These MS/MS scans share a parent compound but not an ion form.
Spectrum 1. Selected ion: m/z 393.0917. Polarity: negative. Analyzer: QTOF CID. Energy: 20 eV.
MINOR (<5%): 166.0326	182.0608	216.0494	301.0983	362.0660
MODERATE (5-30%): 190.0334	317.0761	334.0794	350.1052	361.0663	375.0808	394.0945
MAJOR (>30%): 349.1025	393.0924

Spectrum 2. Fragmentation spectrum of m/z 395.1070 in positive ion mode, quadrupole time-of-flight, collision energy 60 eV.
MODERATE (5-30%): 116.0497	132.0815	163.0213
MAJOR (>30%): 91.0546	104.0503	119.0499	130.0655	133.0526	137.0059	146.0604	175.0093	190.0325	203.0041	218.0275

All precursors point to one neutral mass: 394.0990 from 393.0917 as [M-H]-, 394.0997 from 395.1070 as [M+H]+.
{"formula": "C21H18N2O4S", "fragments": "from the [M+H]+ precursor, 218.0275 C11H8NO2S+; 190.0325 C10H8NOS+; 175.0093 C9H5NOS+; 146.0604 C9H8NO+; 91.0546 C7H7+", "smiles": "O(C)c1ccccc1-c1nc(C(=O)N2Cc3ccccc3CC2C(=O)O)cs1"}
